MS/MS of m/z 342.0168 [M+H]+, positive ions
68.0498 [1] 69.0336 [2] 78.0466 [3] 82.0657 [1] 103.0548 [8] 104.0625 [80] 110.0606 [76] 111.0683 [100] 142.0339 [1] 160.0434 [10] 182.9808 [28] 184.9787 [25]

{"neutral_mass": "341.0085", "formula": "C14H16BrNO2S", "fragments": "111.0683 C6H9NO+, 110.0606 C6H8NO+, 104.0625 C8H8+", "groups": "benzene ring; aryl bromide", "smiles": "Cc1nc(CS(=O)C(C)c2cccc(Br)c2)oc1C", "name": "2-{[1-(3-bromophenyl)ethanesulfinyl]methyl}-4,5-dimethyl-1,3-oxazole", "instrument": "Bruker timsTOF Pro 2", "collision_energy": "40 eV", "ccs": "160.2"}
